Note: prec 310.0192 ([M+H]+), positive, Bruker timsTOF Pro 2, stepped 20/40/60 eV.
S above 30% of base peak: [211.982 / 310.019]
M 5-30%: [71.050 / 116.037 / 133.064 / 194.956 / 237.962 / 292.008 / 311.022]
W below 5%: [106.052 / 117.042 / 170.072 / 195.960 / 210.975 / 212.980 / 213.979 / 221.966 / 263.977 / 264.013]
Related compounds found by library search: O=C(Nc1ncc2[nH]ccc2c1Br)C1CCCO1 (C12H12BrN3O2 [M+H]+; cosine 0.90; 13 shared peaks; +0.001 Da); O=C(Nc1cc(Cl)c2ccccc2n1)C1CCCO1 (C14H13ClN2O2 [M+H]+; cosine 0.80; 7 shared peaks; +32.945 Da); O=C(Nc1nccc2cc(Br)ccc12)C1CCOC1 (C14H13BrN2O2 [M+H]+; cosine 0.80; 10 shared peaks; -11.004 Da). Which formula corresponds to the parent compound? C12H12BrN3O2. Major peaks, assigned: 211.982 C7H7BrN3+; 194.956 C7H4BrN2+; 71.050 C4H7O+. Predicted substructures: amide, pyridine, aryl bromide. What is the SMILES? c1(NC(=O)C2CCCO2)cc(Br)c2cc[nH]c2n1.
